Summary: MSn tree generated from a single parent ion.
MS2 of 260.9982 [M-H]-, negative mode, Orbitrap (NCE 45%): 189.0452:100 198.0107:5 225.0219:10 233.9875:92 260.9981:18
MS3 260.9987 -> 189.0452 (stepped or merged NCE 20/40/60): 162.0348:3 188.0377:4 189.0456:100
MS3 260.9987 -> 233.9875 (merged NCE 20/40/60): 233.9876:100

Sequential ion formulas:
C13H7Cl2N2- -(Cl2H2)-> C13H5N2-
C13H7Cl2N2- -(CHN)-> C12H6Cl2N-
Formula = C13H8Cl2N2
Smiles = N#CC(=Cc1ccc[nH]1)c1ccc(Cl)c(Cl)c1
Name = ANI-7
